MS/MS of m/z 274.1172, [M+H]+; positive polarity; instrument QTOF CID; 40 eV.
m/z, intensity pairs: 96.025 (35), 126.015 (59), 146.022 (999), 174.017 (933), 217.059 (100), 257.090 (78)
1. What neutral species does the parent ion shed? H3N (ammonia) to 257.090
2. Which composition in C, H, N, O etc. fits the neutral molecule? C12H14F3N3O
3. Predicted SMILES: C1NCCN(C(=O)c2ccc(C(F)(F)F)nc2)C1C
